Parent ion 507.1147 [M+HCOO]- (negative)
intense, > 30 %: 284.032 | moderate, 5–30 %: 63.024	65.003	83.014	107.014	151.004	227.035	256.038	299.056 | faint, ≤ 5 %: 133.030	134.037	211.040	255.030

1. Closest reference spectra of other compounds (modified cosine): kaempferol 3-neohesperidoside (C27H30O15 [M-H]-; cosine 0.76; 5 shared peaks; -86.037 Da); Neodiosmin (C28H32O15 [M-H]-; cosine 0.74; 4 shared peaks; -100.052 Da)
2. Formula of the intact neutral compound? C22H22O11
3. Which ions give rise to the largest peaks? 299.056 C16H11O6-; 284.032 C15H8O6-; 151.004 C7H3O4-; 107.014 C6H3O2-; 63.024 C5H3-
4. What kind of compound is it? Phenylpropanoids and polyketides > Flavonoids
5. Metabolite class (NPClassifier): Shikimates and Phenylpropanoids / Flavonoids
6. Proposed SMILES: COc1ccc(-c2cc(=O)c3c(O)cc(OC4OC(CO)C(O)C(O)C4O)cc3o2)cc1O
7. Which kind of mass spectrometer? Orbitrap ID-X, MSn scans merged into one pseudo-MS2
8. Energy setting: NCE 15/20/40/60 merged
